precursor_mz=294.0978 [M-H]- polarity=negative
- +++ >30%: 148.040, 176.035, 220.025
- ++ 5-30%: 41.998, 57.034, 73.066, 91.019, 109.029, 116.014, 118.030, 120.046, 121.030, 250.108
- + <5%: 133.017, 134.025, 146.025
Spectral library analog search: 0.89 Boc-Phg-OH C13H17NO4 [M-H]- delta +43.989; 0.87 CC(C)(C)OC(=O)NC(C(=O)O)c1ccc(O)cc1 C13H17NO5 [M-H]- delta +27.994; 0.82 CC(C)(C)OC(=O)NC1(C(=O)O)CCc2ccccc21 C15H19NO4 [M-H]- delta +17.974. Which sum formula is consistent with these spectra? C14H17NO6. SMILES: C1Oc2ccc(C(NC(=O)OC(C)(C)C)C(=O)O)cc2O1. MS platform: Orbitrap ID-X. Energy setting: merged NCE 15/20/60.
